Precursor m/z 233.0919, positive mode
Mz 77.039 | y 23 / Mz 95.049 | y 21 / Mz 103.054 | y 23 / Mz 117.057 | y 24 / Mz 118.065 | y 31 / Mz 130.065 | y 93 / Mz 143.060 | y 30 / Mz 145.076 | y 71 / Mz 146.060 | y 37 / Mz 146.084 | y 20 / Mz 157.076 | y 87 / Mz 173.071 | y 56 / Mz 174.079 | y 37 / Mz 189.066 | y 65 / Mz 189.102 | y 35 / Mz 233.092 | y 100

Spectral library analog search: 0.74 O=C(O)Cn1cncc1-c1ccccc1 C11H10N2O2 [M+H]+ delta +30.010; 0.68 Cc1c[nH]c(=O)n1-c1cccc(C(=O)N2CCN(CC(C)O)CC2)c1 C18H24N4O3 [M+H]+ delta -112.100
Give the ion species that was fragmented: [M+H]+
Give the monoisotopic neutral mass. 232.0848
Formula: C12H12N2O3
Neutral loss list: CO2 (carbon dioxide) to 189.102
Which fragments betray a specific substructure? 77.039 = phenyl
Candidate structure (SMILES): COc1ccccc1-n1ncc(C(=O)O)c1C
Instrument: Orbitrap ID-X, MSn scans merged into one pseudo-MS2
CE: stepped or merged NCE 20/40/45/60
